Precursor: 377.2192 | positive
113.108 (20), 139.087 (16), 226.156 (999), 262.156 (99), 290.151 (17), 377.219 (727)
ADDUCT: [M+H]+
NEUTRAL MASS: 376.2111
CANDIDATE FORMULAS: C19H28N4O4 (+2.3 ppm), C17H33FN4S2 (-3.0 ppm), C14H26F2N8O2 (-7.3 ppm); 44 CHNOPSFCl formulas within 10 ppm
FORMULA: C19H28N4O4
SMILES: C(C)(C(=O)Nc1ccccc1OC)N1CCN(C(=O)N2CCOCC2)CC1
NAME: N-(2-methoxyphenyl)-2-[4-(morpholine-4-carbonyl)piperazin-1-yl]propanamide
INSTRUMENT: Bruker timsTOF Pro 2
COLLISION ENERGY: 20 eV
CCS: 199.8
